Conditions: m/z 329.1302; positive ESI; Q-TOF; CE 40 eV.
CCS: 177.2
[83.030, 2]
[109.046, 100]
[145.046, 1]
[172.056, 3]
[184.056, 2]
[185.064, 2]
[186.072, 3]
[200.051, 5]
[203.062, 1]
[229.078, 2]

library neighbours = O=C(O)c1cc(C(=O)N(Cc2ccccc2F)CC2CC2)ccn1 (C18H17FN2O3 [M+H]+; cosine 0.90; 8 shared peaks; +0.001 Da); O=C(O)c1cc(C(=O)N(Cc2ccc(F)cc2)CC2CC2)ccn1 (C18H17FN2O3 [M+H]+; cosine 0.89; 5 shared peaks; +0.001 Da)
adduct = [M+H]+
neutral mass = 328.1223
formula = C18H17FN2O3
precursor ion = C18H18FN2O3+
fragments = 109.046 C7H6F+
smiles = O=C(O)c1ccnc(C(=O)N(Cc2ccc(F)cc2)CC2CC2)c1
name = 2-[(cyclopropylmethyl)[(4-fluorophenyl)methyl]carbamoyl]pyridine-4-carboxylic acid
